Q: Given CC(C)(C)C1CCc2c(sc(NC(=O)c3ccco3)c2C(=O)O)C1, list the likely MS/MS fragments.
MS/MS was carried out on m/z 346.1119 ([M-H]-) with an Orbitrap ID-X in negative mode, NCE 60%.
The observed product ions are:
strong (>30%): 67.018 [C4H3O-]
medium (5-30%): 218.028 [C11H8NO2S-] 207.108 [C12H17NS-] 150.002 [C7H4NOS-] 149.030 [C8H7NS-] 49.008 [C4H-] 41.003
weak (<5%): 123.014 [C6H5NS-]
